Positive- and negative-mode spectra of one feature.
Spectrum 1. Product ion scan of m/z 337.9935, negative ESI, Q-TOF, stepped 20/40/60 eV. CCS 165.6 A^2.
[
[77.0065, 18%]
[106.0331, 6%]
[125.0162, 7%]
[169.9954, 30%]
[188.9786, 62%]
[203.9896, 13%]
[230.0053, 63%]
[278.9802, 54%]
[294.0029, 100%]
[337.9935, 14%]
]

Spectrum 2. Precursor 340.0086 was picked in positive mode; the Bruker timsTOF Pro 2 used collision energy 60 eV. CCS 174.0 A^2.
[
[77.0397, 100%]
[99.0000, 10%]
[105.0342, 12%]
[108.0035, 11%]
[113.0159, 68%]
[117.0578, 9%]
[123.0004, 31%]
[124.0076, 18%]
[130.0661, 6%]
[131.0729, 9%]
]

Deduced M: 339.0008 from 337.9935 as [M-H]-, 339.0013 from 340.0086 as [M+H]+.
Q: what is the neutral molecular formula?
C11H14ClNO5S2
Assign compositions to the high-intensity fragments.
from the [M-H]- precursor, 294.0029 C10H13ClNO3S2-, 278.9802 C9H10ClNO3S2-, 230.0053 C9H9ClNO2S-, 188.9786 C7H6ClO2S-, 169.9954 C3H8NO3S2-
SMILES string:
Cc1c(C(=O)O)cc(Cl)cc1S(=O)(=O)NCC[S+](C)[O-]
Substance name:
5-chloro-3-[(2-methanesulfinylethyl)sulfamoyl]-2-methylbenzoic acid
